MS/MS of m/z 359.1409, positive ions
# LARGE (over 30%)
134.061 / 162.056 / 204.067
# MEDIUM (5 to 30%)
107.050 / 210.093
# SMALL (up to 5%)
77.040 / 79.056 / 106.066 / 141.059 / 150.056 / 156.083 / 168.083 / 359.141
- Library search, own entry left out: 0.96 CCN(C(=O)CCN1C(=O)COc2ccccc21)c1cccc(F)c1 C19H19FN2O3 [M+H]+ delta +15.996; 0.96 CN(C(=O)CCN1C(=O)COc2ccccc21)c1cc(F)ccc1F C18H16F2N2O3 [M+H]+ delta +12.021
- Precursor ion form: [M+H]+
- Neutral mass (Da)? 358.1329
- Which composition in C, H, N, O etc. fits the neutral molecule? C19H19FN2O4
- Determine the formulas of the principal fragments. 210.093 C11H13FNO2+
- Substructure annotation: amide; lactam; methoxy; benzene ring; aryl fluoride
- Which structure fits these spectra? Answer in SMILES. COc1ccc(N(C)C(=O)CCN2C(=O)COc3ccccc32)cc1F
- Which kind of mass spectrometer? Bruker timsTOF Pro 2
- CE: stepped 20/40/60 eV
- CCS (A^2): 184.3
